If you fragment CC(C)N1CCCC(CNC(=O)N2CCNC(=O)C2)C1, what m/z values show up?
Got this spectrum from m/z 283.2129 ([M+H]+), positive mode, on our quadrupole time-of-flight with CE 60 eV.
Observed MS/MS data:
mass/charge;intensity
70.066;0.10
79.055;0.14
81.059;0.10
81.071;0.13
96.081;1.00
98.097;0.47
99.056;0.91
141.103;0.56
Ion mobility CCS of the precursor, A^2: 164.1
